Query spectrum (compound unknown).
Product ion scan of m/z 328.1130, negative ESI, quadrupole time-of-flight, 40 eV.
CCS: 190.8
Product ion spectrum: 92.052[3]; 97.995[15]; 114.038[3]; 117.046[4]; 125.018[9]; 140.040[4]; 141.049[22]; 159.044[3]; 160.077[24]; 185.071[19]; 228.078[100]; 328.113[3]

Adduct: [M-H]-
Formula: C17H19N3O2S
Smiles: CC(C)c1cnc(NC(=O)c2ccc(NC(=O)C3CC3)cc2)s1
Name: 4-cyclopropaneamido-N-[5-(propan-2-yl)-1,3-thiazol-2-yl]benzamide
